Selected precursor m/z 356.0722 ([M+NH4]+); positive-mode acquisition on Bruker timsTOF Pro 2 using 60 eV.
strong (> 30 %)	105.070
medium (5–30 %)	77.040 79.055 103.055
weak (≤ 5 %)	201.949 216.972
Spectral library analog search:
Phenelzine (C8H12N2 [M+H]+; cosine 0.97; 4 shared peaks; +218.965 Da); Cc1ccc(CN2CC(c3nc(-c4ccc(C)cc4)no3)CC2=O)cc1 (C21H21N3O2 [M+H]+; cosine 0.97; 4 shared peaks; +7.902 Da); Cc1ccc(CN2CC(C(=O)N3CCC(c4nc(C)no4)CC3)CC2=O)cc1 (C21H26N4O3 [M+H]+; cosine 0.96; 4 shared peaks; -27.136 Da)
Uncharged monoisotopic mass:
338.0380
Possible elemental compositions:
C9H21Cl2N2O3PS (-1.1 ppm), C16H15ClO4S (+1.2 ppm), C16H16Cl2N2S (-8.1 ppm), C15H12FO6P (+8.3 ppm); 125 CHNOPSFCl formulas within 10 ppm
Identify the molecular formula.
C16H15ClO4S
Parent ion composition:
C16H19ClNO4S+
Compound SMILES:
C(Cc1ccccc1)S(=O)(=O)c1cc2c(cc1Cl)OCCO2
